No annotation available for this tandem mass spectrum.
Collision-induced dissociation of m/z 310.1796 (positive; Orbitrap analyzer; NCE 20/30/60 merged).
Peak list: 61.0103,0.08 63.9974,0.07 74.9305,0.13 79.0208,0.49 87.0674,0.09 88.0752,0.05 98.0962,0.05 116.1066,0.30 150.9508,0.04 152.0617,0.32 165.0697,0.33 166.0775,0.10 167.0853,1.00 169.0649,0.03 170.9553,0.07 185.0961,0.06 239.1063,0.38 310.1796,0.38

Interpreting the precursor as [M+H-H2O]+ gives M = 310.1796 + 17.0033, i.e. 327.1829 Da.
Formula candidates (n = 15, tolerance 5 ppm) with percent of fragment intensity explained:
C12H29N3O5S +0.3 ppm, 41%
C10H23F2N7O3 -0.5 ppm, 62%
C20H25NO3 -1.7 ppm, 74%
C11H27FN5O3P -2.0 ppm, 63%
The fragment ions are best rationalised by C20H25NO3 (delta -1.7 ppm, RDBE 9).
Working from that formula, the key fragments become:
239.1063 C16H15O2+, loss of C4H9N
167.0853 C13H11+, loss of C7H13NO2
166.0775 C13H10+, loss of C7H14NO2
165.0697 C13H9+, loss of C7H15NO2
116.1066 C6H14NO+, loss of C14H10O
Output: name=Benactyzine; formula=C20H25NO3; smiles=CCN(CC)CCOC(=O)C(O)(c1ccccc1)c1ccccc1
Classification: Benzenoids > Benzene and substituted derivatives > Diphenylmethanes
